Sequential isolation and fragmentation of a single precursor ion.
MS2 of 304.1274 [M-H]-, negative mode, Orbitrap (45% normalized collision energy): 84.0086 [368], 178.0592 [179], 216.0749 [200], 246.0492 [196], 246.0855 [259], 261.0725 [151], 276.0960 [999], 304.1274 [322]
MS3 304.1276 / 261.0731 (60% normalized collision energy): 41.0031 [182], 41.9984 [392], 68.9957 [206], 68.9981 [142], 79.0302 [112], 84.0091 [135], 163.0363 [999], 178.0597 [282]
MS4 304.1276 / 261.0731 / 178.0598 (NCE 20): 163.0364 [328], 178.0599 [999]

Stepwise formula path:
C13H17F3N3O2-, minus C3H7 gives C10H10F3N3O2-, minus C4H3O2 gives C6H7F3N3-
{"formula": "C13H18F3N3O2", "smiles": "COCC1(C(=O)Nc2c(C)c(C(F)(F)F)nn2C)CCC1"}
